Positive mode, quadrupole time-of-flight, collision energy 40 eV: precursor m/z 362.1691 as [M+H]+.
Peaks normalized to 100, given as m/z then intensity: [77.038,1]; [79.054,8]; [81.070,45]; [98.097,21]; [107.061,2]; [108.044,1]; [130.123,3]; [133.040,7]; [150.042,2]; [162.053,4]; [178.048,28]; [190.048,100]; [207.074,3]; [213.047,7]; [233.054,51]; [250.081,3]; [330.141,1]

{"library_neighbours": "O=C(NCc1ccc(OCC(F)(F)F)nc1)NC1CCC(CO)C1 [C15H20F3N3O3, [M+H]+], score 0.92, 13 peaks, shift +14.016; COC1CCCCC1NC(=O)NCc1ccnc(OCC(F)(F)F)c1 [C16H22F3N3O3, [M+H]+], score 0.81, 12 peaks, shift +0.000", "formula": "C16H22F3N3O3", "smiles": "COC1CCC(NC(=O)NCc2ccc(OCC(F)(F)F)nc2)CC1", "name": "3-(4-methoxycyclohexyl)-1-{[6-(2,2,2-trifluoroethoxy)pyridin-3-yl]methyl}urea"}
